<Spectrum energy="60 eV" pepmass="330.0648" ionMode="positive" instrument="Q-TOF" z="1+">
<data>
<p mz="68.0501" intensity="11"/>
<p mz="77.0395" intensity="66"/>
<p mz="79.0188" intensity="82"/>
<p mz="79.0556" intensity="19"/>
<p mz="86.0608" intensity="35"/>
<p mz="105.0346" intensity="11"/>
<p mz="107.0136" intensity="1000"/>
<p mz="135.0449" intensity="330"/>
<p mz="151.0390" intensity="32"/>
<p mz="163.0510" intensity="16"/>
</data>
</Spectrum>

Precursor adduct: [M+H]+. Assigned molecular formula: C13H15NO7S. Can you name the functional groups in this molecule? carboxylic acid, alcohol, sulfonamide, benzene ring, pyrrolidine. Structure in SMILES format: c1cc(S(=O)(=O)N2CC(O)CC2C(=O)O)cc2c1OCCO2.
